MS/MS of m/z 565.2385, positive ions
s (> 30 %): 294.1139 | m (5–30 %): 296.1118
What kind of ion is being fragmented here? [2M+Na]+. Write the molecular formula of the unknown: C13H21NO3S. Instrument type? Bruker timsTOF Pro 2. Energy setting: stepped 20/40/60 eV. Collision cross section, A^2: 239.7.
